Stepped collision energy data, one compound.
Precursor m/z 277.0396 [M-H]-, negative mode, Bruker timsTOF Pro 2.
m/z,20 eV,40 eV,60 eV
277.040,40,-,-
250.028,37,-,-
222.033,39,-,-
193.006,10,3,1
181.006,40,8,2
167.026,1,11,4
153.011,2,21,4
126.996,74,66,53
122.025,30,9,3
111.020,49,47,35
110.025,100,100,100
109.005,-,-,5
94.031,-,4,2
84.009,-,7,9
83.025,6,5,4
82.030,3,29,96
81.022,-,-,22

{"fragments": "250.028 C12H9ClNO3-, 181.006 C9H6ClO2-, 167.026 C9H8ClO-, 153.011 C8H6ClO-, 126.996 C6H4ClO-, 122.025 C6H4NO2-, 111.020 C4H3N2O2-, 110.025 C5H4NO2-", "formula": "C13H11ClN2O3", "smiles": "c1(NC(=O)C2COc3ccc(Cl)cc3C2)cnoc1"}
